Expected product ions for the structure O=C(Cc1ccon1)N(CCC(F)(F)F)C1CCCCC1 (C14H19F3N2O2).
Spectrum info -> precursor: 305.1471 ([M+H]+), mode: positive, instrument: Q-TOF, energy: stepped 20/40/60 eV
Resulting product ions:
high, >30%	114.0529 [C3H7F3N+], 223.0693 [C8H10F3N2O2+]
mid, 5-30%	82.0292 [C4H4NO+], 109.0400 [C5H5N2O+], 110.0242 [C5H4NO2+], 205.0589 [C8H8F3N2O+], 305.1478 [C14H20F3N2O2+]
low, <5%	83.0861 [C6H11+]
CCS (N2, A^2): 165.6
